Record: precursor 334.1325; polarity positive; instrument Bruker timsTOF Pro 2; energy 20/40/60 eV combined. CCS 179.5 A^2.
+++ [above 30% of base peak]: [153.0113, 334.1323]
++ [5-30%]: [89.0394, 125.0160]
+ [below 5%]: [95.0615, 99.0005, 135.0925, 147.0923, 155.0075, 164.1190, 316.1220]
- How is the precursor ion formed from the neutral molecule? [M+H]+
- Identify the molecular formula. C17H20ClN3O2
- SMILES: c1c(C2CN(C(=O)c3ccc(C)cc3Cl)CC2CO)cnn1C
